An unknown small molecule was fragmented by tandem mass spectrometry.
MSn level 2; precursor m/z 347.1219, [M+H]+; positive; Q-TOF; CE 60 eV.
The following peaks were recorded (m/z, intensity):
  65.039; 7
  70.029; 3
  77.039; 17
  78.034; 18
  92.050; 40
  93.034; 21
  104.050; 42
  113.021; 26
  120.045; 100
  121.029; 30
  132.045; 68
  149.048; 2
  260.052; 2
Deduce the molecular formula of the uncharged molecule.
C15H17F3N2O4
Suggested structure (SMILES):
O=C(COCC(F)(F)F)Nc1ccc(C(=O)N2CCOCC2)cc1
